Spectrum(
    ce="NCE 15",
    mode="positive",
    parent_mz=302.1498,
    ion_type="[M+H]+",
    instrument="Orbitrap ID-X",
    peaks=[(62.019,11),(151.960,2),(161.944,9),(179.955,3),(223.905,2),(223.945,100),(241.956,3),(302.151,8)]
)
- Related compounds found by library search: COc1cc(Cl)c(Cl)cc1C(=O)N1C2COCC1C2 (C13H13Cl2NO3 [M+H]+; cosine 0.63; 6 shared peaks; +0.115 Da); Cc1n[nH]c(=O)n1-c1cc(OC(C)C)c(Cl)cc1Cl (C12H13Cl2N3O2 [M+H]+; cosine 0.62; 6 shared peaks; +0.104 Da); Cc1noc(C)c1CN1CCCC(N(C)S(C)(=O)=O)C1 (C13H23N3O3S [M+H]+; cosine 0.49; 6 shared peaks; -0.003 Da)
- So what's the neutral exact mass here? 301.1426
- What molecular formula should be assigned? C16H19N3O3
- Looking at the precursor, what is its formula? C16H20N3O3+
